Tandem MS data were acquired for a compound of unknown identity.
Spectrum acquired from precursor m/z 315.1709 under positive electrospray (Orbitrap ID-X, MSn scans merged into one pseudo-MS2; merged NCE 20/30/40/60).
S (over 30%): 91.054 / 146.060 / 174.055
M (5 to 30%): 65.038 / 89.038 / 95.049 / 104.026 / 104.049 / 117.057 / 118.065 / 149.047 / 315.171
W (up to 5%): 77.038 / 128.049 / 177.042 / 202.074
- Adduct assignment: [M+H]+
- Exact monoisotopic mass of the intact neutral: 314.1630
- Give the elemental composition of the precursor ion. C18H23N2O3+
- Which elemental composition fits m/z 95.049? C6H7O+
- Give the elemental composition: C18H22N2O3
- Write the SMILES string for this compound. COc1c(C(=O)N2CCOCC2CC2CC2)[nH]c2ccccc12
